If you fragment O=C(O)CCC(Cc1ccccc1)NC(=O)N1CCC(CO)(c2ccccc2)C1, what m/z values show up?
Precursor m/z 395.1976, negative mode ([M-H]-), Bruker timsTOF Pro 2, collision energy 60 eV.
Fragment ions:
[77.0409,3];
[82.0294,6];
[91.0561,100];
[100.0406,68];
[131.0863,25];
[142.0689,2];
[192.1033,30]
